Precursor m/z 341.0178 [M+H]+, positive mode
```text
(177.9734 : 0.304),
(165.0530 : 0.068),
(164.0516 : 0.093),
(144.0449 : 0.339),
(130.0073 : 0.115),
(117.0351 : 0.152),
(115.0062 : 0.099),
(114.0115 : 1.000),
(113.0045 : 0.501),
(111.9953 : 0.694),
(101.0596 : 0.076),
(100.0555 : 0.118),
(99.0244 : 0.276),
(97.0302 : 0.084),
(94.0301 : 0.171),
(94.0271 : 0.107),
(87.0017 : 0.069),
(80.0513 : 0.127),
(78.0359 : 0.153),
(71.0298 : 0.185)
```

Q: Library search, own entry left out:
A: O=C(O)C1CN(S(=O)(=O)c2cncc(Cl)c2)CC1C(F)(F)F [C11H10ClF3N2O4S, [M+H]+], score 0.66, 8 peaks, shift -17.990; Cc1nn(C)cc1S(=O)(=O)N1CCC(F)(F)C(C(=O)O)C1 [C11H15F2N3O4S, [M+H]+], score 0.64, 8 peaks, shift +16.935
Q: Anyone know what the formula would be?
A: C11H11ClF2N2O4S
Q: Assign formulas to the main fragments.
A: 117.0351 C5H6FO2+; 111.9953 C5H3ClN+; 100.0555 C5H7FN+; 99.0244 C5H4FO+; 71.0298 C4H4F+
Q: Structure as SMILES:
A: O=C(O)C1CN(S(=O)(=O)c2cncc(Cl)c2)CCC1(F)F
Q: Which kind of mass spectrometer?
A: Bruker timsTOF Pro 2
Q: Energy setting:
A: 40 eV
Q: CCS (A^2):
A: 166.5
